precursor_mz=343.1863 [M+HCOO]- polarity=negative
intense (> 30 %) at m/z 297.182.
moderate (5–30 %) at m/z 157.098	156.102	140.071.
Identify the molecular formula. C15H26N2O4
What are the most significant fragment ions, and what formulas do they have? 297.182 C15H25N2O4-, 156.102 C8H14NO2-, 140.071 C7H10NO2-
Output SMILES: CC(C)(C)C(=O)NCC(=O)N1CCC(CCC(=O)O)CC1
Which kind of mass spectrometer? Orbitrap ID-X
Energy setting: stepped or merged NCE 15/20/60
